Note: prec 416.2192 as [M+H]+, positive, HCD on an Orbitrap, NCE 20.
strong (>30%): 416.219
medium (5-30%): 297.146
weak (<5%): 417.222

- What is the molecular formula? C23H25N7O
- Interpreted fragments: 297.146 C15H17N6O+
- Translate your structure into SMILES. COc1ccc(Nc2nc(N3CCN(c4ccccc4)CC3)c3cnn(C)c3n2)cc1
